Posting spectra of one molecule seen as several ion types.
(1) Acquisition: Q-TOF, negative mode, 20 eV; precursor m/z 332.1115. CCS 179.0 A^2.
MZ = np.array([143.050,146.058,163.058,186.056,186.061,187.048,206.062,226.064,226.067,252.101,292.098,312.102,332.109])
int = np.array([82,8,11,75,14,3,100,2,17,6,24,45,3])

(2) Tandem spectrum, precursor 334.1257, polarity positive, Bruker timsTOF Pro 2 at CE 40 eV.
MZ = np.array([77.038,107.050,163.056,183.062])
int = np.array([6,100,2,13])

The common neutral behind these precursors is 333.1188 from 332.1115 as [M-H]-; 333.1184 from 334.1257 as [M+H]+.
1. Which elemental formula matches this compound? C18H17F2NO3
2. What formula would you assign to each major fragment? from the [M+H]+ precursor, 183.062 C10H9F2O+, 107.050 C7H7O+, 77.038 C6H5+
3. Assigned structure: O=C(NCc1ccc(O)cc1)C1Cc2ccccc2OC1C(F)F
